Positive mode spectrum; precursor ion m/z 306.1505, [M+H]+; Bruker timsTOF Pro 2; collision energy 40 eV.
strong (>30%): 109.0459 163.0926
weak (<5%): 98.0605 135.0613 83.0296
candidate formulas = C8H22F2N5O3P (+1.3 ppm), C12H23F4NOS (-1.4 ppm), C17H20FNO3 (+1.6 ppm); 26 CHNOPSFCl formulas within 10 ppm
formula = C17H20FNO3
diagnostic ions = 109.0459 = fluorobenzyl
groups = carboxylic acid; amide; benzene ring; pyrrolidine; aryl fluoride
smiles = O=C(O)C1CCN(C(=O)C2(c3ccc(F)cc3)CCCC2)C1
